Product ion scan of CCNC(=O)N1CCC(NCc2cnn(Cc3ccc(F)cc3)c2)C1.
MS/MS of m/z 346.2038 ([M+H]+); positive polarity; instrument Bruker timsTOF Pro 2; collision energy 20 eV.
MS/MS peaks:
- TALL: 189.0830
- MEDIUM: 109.0453 275.1672
CCS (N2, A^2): 187.4
